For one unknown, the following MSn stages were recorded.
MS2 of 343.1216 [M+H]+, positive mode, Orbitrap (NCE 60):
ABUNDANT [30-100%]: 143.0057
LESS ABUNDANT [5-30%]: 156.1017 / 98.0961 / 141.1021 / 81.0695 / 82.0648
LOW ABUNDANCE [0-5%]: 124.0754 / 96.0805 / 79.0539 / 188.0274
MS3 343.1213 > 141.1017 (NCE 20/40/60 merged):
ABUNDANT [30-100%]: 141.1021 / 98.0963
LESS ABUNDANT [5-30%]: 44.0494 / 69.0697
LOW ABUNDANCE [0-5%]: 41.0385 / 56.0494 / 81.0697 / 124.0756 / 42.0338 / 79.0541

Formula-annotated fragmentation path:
C16H21ClFN2O3+ -(C9H8ClFO2)-> C7H13N2O+
{"formula": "C16H20ClFN2O3", "smiles": "O=C(OC)N1CCC(CNC(=O)Cc2c(F)cccc2Cl)CC1"}
